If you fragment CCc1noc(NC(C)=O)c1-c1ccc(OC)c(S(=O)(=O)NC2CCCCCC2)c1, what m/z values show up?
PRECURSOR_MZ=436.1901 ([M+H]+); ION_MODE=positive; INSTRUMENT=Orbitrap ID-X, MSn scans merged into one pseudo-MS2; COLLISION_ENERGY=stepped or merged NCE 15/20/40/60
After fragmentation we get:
strong (>30%): 79.054 [C6H7+] 216.033 281.059 [C12H13N2O4S+] 285.054 377.153 [C19H25N2O4S+]
medium (5-30%): 95.049 116.049 162.055 172.076 [C11H10NO+] 340.096 [C14H18N3O5S+] 394.179 [C19H28N3O4S+] 436.186
